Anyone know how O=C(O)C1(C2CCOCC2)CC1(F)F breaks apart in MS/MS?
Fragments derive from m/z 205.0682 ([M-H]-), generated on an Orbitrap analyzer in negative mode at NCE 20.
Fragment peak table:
205.0676 100 C9H11F2O3-
121.0654 84 C8H9O-
91.0548 58 C7H7-
141.0717 36 C8H10FO-
106.0419 14 C7H6O-
119.0498 8 C8H7O-
111.0247 6 C6H4FO-
62.9883 5
93.0341 4 C6H5O-
103.0548 4 C8H7-
65.0392 2 C5H5-
